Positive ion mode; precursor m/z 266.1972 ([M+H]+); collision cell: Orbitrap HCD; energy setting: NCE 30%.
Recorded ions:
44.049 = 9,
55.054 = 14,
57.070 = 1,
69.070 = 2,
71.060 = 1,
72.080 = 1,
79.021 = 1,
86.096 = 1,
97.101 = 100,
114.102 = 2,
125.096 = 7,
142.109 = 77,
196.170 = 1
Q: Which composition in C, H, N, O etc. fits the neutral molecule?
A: C13H23N5O
Q: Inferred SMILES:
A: CC(CN(C)C(=O)C1CCCC1(C)C)c1nn[nH]n1
